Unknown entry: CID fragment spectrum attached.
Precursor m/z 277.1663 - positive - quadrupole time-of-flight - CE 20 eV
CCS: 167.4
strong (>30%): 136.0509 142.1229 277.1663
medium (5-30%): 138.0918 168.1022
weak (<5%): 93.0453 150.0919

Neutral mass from [M+H]+: 277.1663 - 1.0073 = 276.1590 Da.
Of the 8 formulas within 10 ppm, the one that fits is C14H20N4O2 (+1.4 ppm, RDBE 7).
Fragment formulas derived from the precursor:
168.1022 C9H14NO2+, loss of C5H7N3
142.1229 C8H16NO+, loss of C6H5N3O
138.0918 C8H12NO+, loss of C6H9N3O
136.0509 C6H6N3O+, loss of C8H15NO
Which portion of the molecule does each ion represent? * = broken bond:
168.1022 *C(=O)N1CCC2(CCOCC2)C1
142.1229 *N1CCC2(CCOCC2)C1
138.0918 *N1CCC2(CCOCC2)C1
136.0509 *C(=O)NCc1ncccn1
So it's O=C(NCc1ncccn1)N1CCC2(CCOCC2)C1, which fits C14H20N4O2.
